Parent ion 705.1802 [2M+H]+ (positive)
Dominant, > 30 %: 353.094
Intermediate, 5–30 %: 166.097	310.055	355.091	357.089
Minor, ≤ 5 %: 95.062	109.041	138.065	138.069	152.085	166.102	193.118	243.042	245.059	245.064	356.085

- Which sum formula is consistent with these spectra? C16H18Cl2N4O
- List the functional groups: amide; aniline nitrogen; benzene ring; pyrazole; aryl chloride
- Structure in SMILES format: Cc1cc(C(=O)N2CCCN(c3ccc(Cl)c(Cl)c3)CC2)n[nH]1
- MS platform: Bruker timsTOF Pro 2
- Energy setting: stepped 20/40/60 eV
- CCS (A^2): 235.3
